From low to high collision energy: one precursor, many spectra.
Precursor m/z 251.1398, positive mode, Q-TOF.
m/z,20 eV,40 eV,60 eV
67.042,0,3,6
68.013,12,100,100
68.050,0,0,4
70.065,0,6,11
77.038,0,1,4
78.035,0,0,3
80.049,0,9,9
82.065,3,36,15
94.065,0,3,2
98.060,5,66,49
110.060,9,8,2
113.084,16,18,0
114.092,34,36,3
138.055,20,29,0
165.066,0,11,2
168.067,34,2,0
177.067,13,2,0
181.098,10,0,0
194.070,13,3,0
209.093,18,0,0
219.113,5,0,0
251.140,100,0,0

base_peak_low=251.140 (C13H19N2O3+); base_peak_high=68.013 (C3H2NO+)
Adduct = [M+H]+
Formula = C13H18N2O3
Smiles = CCN(C)CC(=O)Nc1ccc2c(c1)OCCO2
Name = N-(2,3-dihydro-1,4-benzodioxin-6-yl)-2-[ethyl(methyl)amino]acetamide
